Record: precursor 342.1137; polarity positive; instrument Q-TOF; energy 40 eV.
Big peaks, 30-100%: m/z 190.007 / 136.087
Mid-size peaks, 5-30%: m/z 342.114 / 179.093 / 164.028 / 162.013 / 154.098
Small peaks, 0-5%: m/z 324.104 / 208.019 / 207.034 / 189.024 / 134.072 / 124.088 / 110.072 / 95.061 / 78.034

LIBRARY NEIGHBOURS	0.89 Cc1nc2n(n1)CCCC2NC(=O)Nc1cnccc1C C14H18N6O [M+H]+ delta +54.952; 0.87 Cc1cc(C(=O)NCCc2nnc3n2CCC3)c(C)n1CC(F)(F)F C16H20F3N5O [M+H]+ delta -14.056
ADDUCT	[M+H]+
FORMULA	C15H15N7OS
FRAGMENTS	190.007 C8H4N3OS+; 179.093 C8H11N4O+; 164.028 C7H6N3S+; 162.013 C7H4N3S+; 136.087 C7H10N3+
GROUPS	amide, thiazole, pyrimidine
SMILES	Cc1nnc2n1CC(NC(=O)c1csc(-c3ncccn3)n1)CC2
